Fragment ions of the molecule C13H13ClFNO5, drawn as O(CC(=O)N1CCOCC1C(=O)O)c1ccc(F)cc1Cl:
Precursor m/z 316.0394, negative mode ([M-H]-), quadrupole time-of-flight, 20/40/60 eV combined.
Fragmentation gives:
(144.9864 100.0), (202.9912 9.8), (184.9812 6.8), (109.0094 5.0)
CCS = 168.6
